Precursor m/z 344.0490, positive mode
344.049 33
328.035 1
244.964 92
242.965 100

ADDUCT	[M+H]+
FORMULA	C14H18BrNO4
SMILES	COc1cc(Br)c(OC)c(C(=O)NCC2CCCO2)c1
INSTRUMENT	Bruker timsTOF Pro 2
COLLISION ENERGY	20 eV
CCS	171.5
